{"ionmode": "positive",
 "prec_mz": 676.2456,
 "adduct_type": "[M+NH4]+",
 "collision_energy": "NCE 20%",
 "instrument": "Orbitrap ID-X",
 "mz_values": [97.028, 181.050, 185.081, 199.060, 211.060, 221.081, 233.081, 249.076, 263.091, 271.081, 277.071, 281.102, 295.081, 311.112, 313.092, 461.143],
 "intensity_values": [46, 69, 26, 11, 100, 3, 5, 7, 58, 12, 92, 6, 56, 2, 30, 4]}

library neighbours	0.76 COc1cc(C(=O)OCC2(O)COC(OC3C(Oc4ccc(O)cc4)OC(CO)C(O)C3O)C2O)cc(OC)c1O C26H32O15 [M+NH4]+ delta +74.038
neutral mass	658.2109
formula	C29H38O17
class	Tannins / Hydrolyzable tannins
smiles	COc1cc(CO)cc(OC)c1OC1OC(COC2OCC(O)(COC(=O)c3cc(OC)c(O)c(OC)c3)C2O)C(O)C(O)C1O
